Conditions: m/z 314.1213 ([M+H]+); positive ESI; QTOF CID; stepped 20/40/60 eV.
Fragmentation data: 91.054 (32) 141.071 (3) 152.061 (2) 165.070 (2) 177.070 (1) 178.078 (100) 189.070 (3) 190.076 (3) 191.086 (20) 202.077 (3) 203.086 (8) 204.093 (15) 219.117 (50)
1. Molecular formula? C18H19NO2S
2. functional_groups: sulfonamide; benzene ring
3. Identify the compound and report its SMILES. C1C2c3ccccc3C(c3ccccc32)C1CNS(C)(=O)=O
